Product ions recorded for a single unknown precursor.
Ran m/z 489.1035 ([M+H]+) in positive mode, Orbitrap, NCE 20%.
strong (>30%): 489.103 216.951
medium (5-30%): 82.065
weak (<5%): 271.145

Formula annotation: C23H25IN2O2. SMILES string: O=C1CCC(c2ccccc2)(C2CCN(Cc3ccc(I)cc3)CC2)C(=O)N1. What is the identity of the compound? mAChR-IN-1.
